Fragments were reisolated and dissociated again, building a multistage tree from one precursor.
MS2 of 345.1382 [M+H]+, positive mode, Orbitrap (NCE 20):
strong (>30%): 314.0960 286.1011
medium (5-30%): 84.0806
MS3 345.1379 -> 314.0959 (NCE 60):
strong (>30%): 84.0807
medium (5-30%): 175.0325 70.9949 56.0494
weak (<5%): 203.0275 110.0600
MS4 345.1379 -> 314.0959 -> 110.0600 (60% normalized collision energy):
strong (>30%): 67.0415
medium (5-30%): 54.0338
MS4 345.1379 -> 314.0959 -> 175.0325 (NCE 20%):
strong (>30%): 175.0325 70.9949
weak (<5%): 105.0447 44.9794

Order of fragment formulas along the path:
C17H21N4O2S+ -(CH5N)-> C16H16N3O2S+ -(C10H8N2OS)-> C6H8NO+
C17H21N4O2S+ -(CH5N)-> C16H16N3O2S+ -(C7H9NO2)-> C9H7N2S+
Question: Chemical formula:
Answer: C17H20N4O2S
Question: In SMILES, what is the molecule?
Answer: CNC(=O)C1CCCCN1C(=O)Cc1csc(-c2cccnc2)n1
